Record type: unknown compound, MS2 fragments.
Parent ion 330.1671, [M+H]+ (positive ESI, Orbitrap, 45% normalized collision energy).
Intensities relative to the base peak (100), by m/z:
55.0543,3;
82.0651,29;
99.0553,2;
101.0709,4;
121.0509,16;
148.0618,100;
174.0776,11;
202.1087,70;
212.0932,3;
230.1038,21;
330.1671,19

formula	C15H19N7O2
smiles	O=C1CN(C(=O)C2CCN(c3ccc4nncn4n3)CC2)CCN1
